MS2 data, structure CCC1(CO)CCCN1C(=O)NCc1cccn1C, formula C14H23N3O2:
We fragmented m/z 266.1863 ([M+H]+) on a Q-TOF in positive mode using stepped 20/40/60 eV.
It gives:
M/Z: 84.081 93.058 94.066 112.113 113.097 130.123 156.102 185.129
Abund: 4 3 40 22 3 3 100 3
